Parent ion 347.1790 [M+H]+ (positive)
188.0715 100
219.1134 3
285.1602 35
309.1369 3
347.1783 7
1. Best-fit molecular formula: C19H26N2O2S
2. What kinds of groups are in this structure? amide, lactam, thioether, benzene ring
3. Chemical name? N-[3-(ethylsulfanyl)cyclopentyl]-N-methyl-4-(2-oxopyrrolidin-1-yl)benzamide
4. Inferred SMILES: CCSC1CCC(N(C)C(=O)c2ccc(N3CCCC3=O)cc2)C1
5. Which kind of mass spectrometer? Bruker timsTOF Pro 2
6. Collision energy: 20 eV
7. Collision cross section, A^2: 189.7
